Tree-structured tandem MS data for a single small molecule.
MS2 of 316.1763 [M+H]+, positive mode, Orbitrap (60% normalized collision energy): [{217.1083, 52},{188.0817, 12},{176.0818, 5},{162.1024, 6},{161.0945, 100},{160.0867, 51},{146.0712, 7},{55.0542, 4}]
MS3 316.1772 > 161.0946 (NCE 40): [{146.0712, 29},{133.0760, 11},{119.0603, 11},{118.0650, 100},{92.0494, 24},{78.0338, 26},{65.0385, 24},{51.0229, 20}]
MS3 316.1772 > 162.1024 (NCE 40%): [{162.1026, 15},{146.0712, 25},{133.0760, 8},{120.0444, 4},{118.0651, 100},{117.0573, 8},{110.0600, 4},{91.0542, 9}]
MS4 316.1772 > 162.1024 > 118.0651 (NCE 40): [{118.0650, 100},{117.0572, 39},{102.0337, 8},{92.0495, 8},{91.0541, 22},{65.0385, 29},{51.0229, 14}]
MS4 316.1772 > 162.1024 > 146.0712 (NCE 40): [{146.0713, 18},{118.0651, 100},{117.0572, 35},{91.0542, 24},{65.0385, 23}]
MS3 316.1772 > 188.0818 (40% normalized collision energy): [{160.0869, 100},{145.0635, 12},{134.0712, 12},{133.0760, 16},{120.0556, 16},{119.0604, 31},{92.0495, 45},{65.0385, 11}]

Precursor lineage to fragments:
C16H22N5O2+ -(C7H11N2O2)-> C9H11N3+
C16H22N5O2+ -(C7H10N2O2)-> C9H12N3+ -(CH4N2)-> C8H8N+
C16H22N5O2+ -(C7H10N2O2)-> C9H12N3+ -(CH4)-> C8H8N3+
C16H22N5O2+ -(C6H12N2O)-> C10H10N3O+
{"formula": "C16H21N5O2", "smiles": "Cc1cc(C(=O)N2CC(=O)NCC2(C)C)c2c(C)nn(C)c2n1"}
